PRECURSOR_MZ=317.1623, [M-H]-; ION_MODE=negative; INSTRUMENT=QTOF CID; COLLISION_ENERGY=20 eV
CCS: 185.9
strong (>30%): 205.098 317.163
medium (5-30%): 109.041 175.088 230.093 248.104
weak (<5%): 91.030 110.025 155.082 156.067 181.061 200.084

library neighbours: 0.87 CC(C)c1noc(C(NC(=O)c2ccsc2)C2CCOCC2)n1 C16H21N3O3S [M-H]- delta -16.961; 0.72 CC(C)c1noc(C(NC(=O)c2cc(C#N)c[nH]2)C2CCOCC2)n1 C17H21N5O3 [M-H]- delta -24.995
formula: C16H22N4O3
fragments: 230.093 C12H12N3O2-, 205.098 C11H13N2O2-, 175.088 C10H11N2O-, 109.041 C5H5N2O-
groups: amide
smiles: CC(C)c1noc(C(NC(=O)c2ccc[nH]2)C2CCOCC2)n1
